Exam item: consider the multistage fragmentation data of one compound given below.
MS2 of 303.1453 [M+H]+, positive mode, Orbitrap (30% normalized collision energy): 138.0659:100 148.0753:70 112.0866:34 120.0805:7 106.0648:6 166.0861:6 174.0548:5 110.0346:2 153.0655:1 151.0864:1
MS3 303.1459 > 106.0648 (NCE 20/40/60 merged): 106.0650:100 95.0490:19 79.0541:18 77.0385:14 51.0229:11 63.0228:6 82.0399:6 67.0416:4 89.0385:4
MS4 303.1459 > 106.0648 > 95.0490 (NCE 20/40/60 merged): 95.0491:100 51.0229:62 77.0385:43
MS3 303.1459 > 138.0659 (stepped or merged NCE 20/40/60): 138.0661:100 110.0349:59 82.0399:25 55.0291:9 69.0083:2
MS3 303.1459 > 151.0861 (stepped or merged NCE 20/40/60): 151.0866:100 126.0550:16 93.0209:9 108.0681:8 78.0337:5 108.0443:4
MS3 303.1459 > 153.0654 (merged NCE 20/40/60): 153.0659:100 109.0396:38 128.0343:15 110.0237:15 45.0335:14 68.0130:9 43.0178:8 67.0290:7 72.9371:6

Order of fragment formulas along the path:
C15H19N4O3+ -(C8H11N3O3)-> C7H8N+
C15H19N4O3+ -(C9H11NO2)-> C6H8N3O+
C15H19N4O3+ -(C7H8N2O2)-> C8H11N2O+
Based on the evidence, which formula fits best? C15H18N4O3. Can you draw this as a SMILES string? c1(NC(=O)Nc2ccn(CC)n2)cccc(CCC(=O)O)c1.
